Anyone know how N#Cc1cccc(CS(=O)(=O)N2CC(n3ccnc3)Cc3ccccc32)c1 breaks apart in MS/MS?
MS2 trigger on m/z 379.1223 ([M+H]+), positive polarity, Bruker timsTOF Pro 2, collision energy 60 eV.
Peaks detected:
(184.088, 4); (169.076, 45); (130.065, 100); (128.050, 2); (116.050, 23); (104.062, 3); (103.055, 2); (89.039, 7)
